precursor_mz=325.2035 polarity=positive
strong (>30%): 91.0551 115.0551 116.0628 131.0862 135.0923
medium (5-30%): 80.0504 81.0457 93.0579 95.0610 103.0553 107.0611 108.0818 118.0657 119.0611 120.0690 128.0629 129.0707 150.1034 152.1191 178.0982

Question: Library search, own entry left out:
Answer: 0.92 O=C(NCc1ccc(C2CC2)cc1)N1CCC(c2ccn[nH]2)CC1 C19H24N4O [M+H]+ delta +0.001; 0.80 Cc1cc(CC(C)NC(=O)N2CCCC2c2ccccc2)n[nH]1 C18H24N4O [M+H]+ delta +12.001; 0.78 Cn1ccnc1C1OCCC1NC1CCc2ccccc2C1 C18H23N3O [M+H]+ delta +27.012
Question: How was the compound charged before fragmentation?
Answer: [M+H]+
Question: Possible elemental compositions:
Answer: C19H24N4O (+3.7 ppm), C15H29FO6 (+4.3 ppm), C14H30FN2O3P (-4.9 ppm), C14H24F4N4 (+7.8 ppm), C18H28O5 (+7.9 ppm); 22 CHNOPSFCl formulas within 10 ppm
Question: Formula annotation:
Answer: C19H24N4O
Question: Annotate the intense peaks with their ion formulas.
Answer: 131.0862 C10H11+, 116.0628 C9H8+, 91.0551 C7H7+
Question: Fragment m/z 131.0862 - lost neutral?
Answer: C9H14N4O
Question: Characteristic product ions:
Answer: 91.0551 = benzyl/tropylium
Question: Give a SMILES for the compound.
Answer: O=C(NCc1ccc(C2CC2)cc1)N1CCC(c2c[nH]cn2)CC1
Question: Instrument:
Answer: Bruker timsTOF Pro 2
Question: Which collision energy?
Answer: 60 eV
Question: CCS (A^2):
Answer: 174.3
